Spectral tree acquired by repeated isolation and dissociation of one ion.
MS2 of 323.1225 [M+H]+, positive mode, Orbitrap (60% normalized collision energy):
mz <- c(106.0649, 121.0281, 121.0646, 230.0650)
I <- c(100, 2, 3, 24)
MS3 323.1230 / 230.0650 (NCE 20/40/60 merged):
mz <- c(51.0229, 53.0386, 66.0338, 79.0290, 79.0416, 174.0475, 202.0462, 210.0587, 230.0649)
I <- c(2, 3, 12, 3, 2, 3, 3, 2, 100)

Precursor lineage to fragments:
C14H14F3N6+, minus C6H7N gives C8H7F3N5+
What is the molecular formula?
C14H13F3N6
Give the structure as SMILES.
CN(CCc1ccncc1)c1ccc2nnc(C(F)(F)F)n2n1
